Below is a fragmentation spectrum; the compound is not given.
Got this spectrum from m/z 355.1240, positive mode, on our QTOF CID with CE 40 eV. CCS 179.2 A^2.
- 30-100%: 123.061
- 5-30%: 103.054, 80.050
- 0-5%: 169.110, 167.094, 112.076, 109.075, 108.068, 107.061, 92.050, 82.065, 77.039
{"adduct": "[M+H]+", "fragments": "123.061 C8H8F+, 103.054 C8H7+, 80.050 C5H6N+", "diagnostic_ions": "77.039 = phenyl", "formula": "C15H19FN4O3S", "groups": "methoxy; sulfonamide; benzene ring; pyrrolidine; aryl fluoride", "smiles": "COC1CN(S(=O)(=O)Cc2ccc(C)cc2F)CC1c1c[nH]nn1"}
